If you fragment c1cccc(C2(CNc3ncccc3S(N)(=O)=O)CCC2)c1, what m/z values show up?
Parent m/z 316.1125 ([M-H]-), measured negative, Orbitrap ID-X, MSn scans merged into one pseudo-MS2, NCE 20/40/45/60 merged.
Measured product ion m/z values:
#1 m/z:182.003 intensity:100
#2 m/z:316.113 intensity:72
#3 m/z:93.046 intensity:68
#4 m/z:288.081 intensity:49
#5 m/z:118.041 intensity:47
#6 m/z:157.008 intensity:22
#7 m/z:66.035 intensity:7
#8 m/z:91.030 intensity:6
#9 m/z:79.981 intensity:5
#10 m/z:40.019 intensity:3
#11 m/z:50.003 intensity:3
#12 m/z:41.014 intensity:3
